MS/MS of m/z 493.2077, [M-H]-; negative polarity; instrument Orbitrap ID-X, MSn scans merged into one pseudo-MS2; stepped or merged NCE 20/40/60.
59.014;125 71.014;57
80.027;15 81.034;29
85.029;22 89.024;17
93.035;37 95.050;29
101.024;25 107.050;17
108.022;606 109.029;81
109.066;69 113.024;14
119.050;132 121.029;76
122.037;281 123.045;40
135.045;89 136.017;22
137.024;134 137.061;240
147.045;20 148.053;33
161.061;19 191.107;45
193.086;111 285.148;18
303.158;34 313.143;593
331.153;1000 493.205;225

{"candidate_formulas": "C25H34O10 (-0.4 ppm), C17H38N2O12S (+0.9 ppm), C24H32F2N4O3S (-2.7 ppm); 143 CHNOPSFCl formulas within 5 ppm", "formula": "C25H34O10", "fragments": "137.061 C8H9O2-, 122.037 C7H6O2-, 119.050 C8H7O-, 108.022 C6H4O2-, 59.014 C2H3O2-", "class": "Linear diarylheptanoids", "np_class": "Shikimates and Phenylpropanoids > Diarylheptanoids", "smiles": "OCC1OC(OC(CCCCc2ccc(O)c(O)c2)CCc2ccc(O)c(O)c2)C(O)C(O)C1O", "name": "Rubranoside A"}
